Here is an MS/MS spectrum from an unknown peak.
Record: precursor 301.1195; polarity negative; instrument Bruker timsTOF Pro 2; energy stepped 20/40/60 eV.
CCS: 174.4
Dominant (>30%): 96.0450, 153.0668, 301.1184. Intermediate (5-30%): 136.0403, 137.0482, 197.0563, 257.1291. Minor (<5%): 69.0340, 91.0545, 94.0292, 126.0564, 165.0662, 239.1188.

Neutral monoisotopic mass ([M-H]-): 301.1195 + 1.0073 = 302.1268 Da
Formula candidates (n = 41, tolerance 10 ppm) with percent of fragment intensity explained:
C16H18N2O4 +0.4 ppm, 100%
C9H18N8O2S -1.9 ppm, 99%
C13H19FN2O5 -3.4 ppm, 100%
C10H19N6O3P +3.8 ppm, 100%
Candidate C16H18N2O4 preferred (+0.4 ppm, RDBE 9); candidates such as C13H19FN2O5 achieve the same coverage only with more heteroatom kinds.
The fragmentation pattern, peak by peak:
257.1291 C15H17N2O2-, loss of carbon dioxide (CO2)
197.0563 C8H9N2O4-, loss of C8H8
153.0668 C7H9N2O2-, loss of C9H8O2
137.0482 C7H7NO2-, loss of C9H10NO2
136.0403 C7H6NO2-, loss of C9H11NO2
126.0564 C6H8NO2-, loss of C10H9NO2
96.0450 C5H6NO-, loss of C11H11NO3
94.0292 C5H4NO-, loss of C11H13NO3
The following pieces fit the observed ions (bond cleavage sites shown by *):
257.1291 *CN(CCc1ccccc1)C(=O)c1c(C)noc1C
197.0563 *N(CC(=O)O)C(=O)c1c(C)noc1C
126.0564 *C(=O)c1c(C)noc1C
96.0450 *c1c(C)noc1C
Confirmed: Cc1noc(C)c1C(=O)N(CCc1ccccc1)CC(=O)O (C16H18N2O4).
